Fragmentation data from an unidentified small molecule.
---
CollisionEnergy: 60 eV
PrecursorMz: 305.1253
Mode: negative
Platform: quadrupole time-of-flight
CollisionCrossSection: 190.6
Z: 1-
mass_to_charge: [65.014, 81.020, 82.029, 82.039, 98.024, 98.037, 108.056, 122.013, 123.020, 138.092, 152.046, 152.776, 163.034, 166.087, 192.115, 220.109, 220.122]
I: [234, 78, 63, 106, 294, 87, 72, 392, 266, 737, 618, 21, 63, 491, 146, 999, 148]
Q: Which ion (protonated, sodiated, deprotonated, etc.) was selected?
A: [M-H]-
Q: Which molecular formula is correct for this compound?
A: C14H18N4O4
Q: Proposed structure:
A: O=C(O)c1cc(NC(=O)C2CC(=O)N(C3CCCC3)C2)[nH]n1
